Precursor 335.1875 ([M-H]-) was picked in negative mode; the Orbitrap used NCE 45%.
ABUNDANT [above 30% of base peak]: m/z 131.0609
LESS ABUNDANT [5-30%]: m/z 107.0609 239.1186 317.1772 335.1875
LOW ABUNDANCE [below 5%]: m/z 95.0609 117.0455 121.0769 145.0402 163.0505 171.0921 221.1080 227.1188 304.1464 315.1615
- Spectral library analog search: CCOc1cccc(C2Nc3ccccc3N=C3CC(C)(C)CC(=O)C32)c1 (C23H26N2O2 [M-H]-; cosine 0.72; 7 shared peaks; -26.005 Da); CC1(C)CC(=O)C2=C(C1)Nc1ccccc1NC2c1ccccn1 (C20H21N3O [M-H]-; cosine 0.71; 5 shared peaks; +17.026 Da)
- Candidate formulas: C12H25F5N4O (-0.2 ppm), C20H24N4O (-0.7 ppm), C13H21FN10 (+3.9 ppm), C17H30F2O2S (+3.9 ppm); 13 CHNOPSFCl formulas within 5 ppm
- Chemical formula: C20H24N4O
- Major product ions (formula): 317.1772 C20H21N4-, 239.1186 C15H15N2O-, 221.1080 C15H13N2-, 171.0921 C11H11N2-, 131.0609 C8H7N2-, 107.0609 C6H7N2-
- Structure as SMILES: Cc1c(C2Nc3ccccc3NC3=C2C(=O)CC(C)(C)C3)cnn1C
- Identify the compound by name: 11-(1,5-dimethyl-1H-pyrazol-4-yl)-3,3-dimethyl-3,4,10,11-tetrahydro-2H-dibenzo[b,e][1,4]diazepin-1-ol
